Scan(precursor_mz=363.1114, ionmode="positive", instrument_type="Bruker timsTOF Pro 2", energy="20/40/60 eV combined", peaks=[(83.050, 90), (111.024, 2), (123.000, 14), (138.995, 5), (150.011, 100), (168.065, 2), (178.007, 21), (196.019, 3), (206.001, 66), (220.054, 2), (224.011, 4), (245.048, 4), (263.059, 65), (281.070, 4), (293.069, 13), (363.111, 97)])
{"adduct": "[M+H]+", "candidate_formulas": "C14H20F2N4OS2 (-1.5 ppm), C18H19ClN2O4 (+2.2 ppm), C11H22O13 (-5.3 ppm); 115 CHNOPSFCl formulas within 10 ppm", "formula": "C18H19ClN2O4", "smiles": "CC1CN(C(=O)c2coc(-c3ccccc3Cl)n2)CC2(CCOC2)O1", "name": "9-[2-(2-chlorophenyl)-1,3-oxazole-4-carbonyl]-7-methyl-2,6-dioxa-9-azaspiro[4.5]decane"}
